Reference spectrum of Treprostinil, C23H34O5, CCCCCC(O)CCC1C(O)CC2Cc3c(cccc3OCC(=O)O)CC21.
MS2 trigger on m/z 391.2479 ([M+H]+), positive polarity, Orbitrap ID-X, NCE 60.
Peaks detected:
145.065(1.00) [C10H9O+]; 157.065(0.92) [C11H9O+]; 67.054(0.91) [C5H7+]; 197.096(0.87) [C14H13O+]; 169.065(0.70) [C12H9O+]; 81.070(0.63) [C6H9+]; 95.085(0.61) [C7H11+]; 156.057(0.60) [C11H8O+]; 215.070(0.53) [C13H11O3+]; 141.070(0.52) [C11H9+]; 131.049(0.48) [C9H7O+]; 107.049(0.46) [C7H7O+]
